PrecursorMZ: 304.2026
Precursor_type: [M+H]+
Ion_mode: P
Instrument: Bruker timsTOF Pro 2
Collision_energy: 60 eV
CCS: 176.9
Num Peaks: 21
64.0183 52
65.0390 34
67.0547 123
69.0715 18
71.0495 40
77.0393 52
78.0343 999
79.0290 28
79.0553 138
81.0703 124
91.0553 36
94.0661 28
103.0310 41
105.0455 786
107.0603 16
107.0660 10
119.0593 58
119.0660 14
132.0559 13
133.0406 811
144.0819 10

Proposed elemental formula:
C17H25N3O2
Top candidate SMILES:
CCC1(CC)C(OC)CC1N(C)C(=O)c1cc(C#N)cn1C
Identify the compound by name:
4-cyano-N-(2,2-diethyl-3-methoxycyclobutyl)-N,1-dimethyl-1H-pyrrole-2-carboxamide
